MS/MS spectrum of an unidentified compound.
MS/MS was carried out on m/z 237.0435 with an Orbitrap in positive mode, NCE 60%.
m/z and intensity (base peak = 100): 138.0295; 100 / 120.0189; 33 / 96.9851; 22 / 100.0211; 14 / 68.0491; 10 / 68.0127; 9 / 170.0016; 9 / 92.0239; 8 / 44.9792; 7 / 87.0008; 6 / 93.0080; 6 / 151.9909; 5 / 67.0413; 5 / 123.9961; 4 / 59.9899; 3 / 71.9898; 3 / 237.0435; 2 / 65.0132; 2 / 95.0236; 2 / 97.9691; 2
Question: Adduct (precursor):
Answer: [M+H]+
Question: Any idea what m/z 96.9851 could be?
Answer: C3HN2S+
Question: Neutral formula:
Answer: C9H8N4O2S
Question: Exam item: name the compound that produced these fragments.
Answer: 1-(3-cyclopropyl-1,2,4-thiadiazol-5-yl)-1H-imidazole-4-carboxylic acid
Question: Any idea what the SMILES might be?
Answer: O=C(O)c1cn(-c2nc(C3CC3)ns2)cn1
